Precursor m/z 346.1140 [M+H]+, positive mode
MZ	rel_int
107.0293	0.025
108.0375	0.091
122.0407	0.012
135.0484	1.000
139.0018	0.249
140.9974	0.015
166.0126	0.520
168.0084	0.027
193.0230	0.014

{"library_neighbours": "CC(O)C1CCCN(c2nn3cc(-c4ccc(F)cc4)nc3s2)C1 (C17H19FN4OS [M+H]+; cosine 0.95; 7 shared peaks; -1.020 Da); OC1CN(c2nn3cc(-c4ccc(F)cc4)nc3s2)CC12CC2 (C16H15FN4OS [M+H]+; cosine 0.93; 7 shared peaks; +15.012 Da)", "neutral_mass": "345.1060", "formula": "C16H16FN5OS", "rdbe": "11", "groups": "amide, benzene ring, piperidine, imidazole, aryl fluoride", "smiles": "NC(=O)C1CCN(c2nn3cc(-c4ccc(F)cc4)nc3s2)CC1", "name": "1-[6-(4-fluorophenyl)imidazo[2,1-b][1,3,4]thiadiazol-2-yl]piperidine-4-carboxamide", "instrument": "Bruker timsTOF Pro 2", "collision_energy": "60 eV", "ccs": "183.6"}
